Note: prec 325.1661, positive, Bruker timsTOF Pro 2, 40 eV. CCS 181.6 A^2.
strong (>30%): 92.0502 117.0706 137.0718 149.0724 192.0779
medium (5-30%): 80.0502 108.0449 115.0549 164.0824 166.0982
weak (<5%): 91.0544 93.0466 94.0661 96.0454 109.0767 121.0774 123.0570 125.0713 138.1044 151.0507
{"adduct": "[M+H]+", "formula": "C18H20N4O2", "smiles": "Cn1cnc2c(c1=O)CCN(C(=O)NC1Cc3ccccc3C1)C2"}
